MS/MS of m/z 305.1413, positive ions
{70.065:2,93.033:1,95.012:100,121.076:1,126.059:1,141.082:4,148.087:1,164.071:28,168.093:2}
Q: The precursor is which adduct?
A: [M+H]+
Q: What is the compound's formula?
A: C15H17FN4O2
Q: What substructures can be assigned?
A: amide; piperazine; furan; pyrimidine; aryl fluoride
Q: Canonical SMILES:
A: CCc1ncnc(N2CCN(C(=O)c3ccco3)CC2)c1F
Q: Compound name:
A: 4-ethyl-5-fluoro-6-[4-(furan-2-carbonyl)piperazin-1-yl]pyrimidine
Q: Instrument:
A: Orbitrap ID-X
Q: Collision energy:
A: NCE 60%
